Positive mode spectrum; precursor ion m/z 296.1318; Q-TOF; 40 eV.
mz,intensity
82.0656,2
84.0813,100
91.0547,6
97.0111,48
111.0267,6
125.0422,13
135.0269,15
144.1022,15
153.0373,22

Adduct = [M+H]+
Neutral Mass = 295.1242
Precursor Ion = C15H22NO3S+
Fragments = 153.0373 C8H9OS+, 144.1022 C7H14NO2+, 135.0269 C8H7S+, 97.0111 C5H5S+, 84.0813 C5H10N+
Formula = C15H21NO3S
Rdbe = 6
Groups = ester; amide; methoxy; pyrrolidine; thiophene
Smiles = C(=O)(CCCc1cccs1)N1CCCC1(C)C(=O)OC
